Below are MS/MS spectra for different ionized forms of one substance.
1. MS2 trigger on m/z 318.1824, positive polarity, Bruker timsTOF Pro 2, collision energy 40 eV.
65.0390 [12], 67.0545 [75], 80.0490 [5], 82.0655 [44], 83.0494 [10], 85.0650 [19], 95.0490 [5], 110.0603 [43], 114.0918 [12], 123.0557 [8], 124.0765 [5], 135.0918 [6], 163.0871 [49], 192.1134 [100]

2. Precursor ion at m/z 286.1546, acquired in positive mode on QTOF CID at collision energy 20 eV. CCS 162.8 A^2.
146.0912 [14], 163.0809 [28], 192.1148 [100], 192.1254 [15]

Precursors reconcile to 317.1751 from 318.1824 as [M+H]+, 317.1735 from 286.1546 as [M+H-CH3OH]+.
Question: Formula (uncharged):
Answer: C17H23N3O3
Question: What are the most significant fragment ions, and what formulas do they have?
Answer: from the [M+H]+ precursor, 192.1134 C10H14N3O+, 163.0871 C9H11N2O+, 110.0603 C6H8NO+, 82.0655 C5H8N+, 67.0545 C5H7+
Question: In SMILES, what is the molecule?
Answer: COC1(c2nc(C3CC3)no2)CCN(C(=O)C2CC=CC2)CC1
